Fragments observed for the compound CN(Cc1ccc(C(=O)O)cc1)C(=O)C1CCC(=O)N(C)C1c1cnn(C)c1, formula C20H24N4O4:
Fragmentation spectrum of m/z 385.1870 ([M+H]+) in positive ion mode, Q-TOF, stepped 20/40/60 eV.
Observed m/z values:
220.1091 / 100%, 178.0983 / 24%, 135.0494 / 14%, 385.1884 / 14%, 367.1772 / 14%, 124.0878 / 14%, 192.1142 / 14%, 189.0673 / 11%, 147.0563 / 11%, 121.0768 / 10%, 119.0616 / 5%, 107.0515 / 5%
CCS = 186.1
